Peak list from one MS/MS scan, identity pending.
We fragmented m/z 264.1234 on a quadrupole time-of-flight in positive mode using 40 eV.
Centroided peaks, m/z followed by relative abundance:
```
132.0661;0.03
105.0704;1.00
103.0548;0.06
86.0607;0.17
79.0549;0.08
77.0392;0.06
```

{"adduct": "[M+H]+", "formula": "C14H17NO4", "rdbe": "7", "smiles": "Cc1ccc(CC(=O)NC2CCOC2C(=O)O)cc1"}
